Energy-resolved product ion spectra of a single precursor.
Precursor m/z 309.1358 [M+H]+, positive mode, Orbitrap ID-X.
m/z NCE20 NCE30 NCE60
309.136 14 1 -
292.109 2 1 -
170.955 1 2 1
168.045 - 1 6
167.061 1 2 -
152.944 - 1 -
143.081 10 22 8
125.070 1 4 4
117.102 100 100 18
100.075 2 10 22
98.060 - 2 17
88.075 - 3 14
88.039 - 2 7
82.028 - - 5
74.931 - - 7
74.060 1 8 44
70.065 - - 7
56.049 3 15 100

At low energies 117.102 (C5H13N2O+) dominates the spectrum; 56.049 (C3H6N+) does so at high energies.
Formula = C14H17FN4O3
Smiles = NCC1CN(C(=O)NCc2noc3ccc(F)cc23)CCO1
